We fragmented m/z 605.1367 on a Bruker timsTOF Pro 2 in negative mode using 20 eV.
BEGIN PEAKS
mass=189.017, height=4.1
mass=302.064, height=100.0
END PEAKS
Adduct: [2M-H]-
Formula: C13H12F3NO4
Precursor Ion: C26H23F6N2O8-
Smiles: O=C(O)C1COCCN1C(=O)c1cccc(C(F)(F)F)c1
Name: 4-[3-(trifluoromethyl)benzoyl]morpholine-3-carboxylic acid
